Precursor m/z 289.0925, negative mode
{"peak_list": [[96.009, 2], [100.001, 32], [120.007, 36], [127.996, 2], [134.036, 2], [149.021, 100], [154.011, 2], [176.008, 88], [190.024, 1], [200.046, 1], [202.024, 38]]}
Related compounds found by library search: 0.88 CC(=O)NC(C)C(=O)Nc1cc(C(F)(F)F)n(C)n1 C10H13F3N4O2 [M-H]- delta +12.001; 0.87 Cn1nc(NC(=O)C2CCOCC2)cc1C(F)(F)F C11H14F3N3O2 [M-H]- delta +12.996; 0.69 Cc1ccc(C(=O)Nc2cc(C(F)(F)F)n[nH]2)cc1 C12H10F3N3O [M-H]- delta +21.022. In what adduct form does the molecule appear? [M-H]-. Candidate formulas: C11H13F3N4O2 (+2.5 ppm), C9H18N6OS2 (+4.9 ppm), C13H14N4O4 (-6.0 ppm); 34 CHNOPSFCl formulas within 10 ppm. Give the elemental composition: C11H13F3N4O2. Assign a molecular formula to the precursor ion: C11H12F3N4O2-. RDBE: 6. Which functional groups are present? amide; pyrazole; trifluoromethyl. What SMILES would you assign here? Cn1nc(NC(=O)C2CCC2C(N)=O)cc1C(F)(F)F. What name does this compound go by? N1-[1-methyl-5-(trifluoromethyl)-1H-pyrazol-3-yl]cyclobutane-1,2-dicarboxamide. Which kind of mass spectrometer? Bruker timsTOF Pro 2. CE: 60 eV. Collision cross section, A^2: 163.2.
